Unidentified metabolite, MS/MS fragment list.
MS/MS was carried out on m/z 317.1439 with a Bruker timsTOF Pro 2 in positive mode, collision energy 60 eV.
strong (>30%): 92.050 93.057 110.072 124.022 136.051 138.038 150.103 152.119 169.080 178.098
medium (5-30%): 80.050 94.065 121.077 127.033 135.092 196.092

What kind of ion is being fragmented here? [M+H]+. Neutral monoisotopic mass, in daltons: 316.1358. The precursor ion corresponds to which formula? C16H21N4OS+. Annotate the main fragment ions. 178.098 C9H12N3O+; 152.119 C8H14N3+; 150.103 C8H12N3+; 136.051 C6H6N3O+; 124.022 C6H6NS+; 110.072 C5H8N3+; 93.057 C6H7N+; 92.050 C6H6N+. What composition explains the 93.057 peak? C6H7N+. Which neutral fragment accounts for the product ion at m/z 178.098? C7H9NS. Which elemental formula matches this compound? C16H20N4OS. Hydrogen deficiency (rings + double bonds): 9. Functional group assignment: amide; thioether; pyridine; pyrazole. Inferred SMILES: Cn1nc2c(c1NC(=O)CSCc1ccccn1)CCCC2.
